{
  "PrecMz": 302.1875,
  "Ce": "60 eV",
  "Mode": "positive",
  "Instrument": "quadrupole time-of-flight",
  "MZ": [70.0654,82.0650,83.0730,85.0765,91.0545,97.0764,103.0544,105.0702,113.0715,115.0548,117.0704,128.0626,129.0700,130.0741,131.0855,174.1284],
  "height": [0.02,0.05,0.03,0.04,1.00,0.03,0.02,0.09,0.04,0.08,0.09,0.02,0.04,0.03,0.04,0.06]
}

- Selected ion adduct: [M+H]+
- Proposed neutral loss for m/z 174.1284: C5H8N2O2
- Molecular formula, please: C17H23N3O2
- In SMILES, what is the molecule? O=C1CN(C(=O)CN2CCCC2Cc2ccccc2)CCN1
